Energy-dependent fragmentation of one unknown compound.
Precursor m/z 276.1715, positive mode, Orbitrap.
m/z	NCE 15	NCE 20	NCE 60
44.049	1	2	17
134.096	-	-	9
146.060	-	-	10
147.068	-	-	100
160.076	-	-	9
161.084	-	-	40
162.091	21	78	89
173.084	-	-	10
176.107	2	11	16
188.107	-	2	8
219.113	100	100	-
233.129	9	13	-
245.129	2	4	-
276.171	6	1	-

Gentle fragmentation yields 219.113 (C12H15N2O2+) as the main ion, while stronger fragmentation makes 147.068 (C9H9NO+) the main ion.
Which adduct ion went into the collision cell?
[M+H]+
What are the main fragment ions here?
233.129 C13H17N2O2+, 219.113 C12H15N2O2+, 176.107 C11H14NO+, 162.091 C10H12NO+, 161.084 C10H11NO+, 147.068 C9H9NO+, 146.060 C9H8NO+, 44.049 C2H6N+
Anyone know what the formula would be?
C15H21N3O2
Compound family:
Indoles and derivatives / Pyrroloindoles
Compound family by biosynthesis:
Alkaloids > Tryptophan alkaloids
Record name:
physostigmine
Suggested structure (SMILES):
CNC(=O)Oc1ccc2c(c1)C1(C)CCN(C)C1N2C
